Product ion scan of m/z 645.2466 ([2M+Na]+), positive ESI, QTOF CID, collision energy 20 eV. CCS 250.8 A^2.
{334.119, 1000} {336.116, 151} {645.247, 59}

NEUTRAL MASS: 311.1288
FORMULA: C16H22ClNO3
